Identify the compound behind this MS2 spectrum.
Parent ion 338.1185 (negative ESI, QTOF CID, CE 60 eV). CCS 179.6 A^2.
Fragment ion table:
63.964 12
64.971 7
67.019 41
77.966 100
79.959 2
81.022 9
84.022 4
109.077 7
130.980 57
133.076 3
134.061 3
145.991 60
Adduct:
[M-H]-
Identify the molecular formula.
C15H21N3O4S
Any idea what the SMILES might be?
n1(C)nc(C)c(C2OCCC2CNS(=O)(=O)c2ccco2)c1C
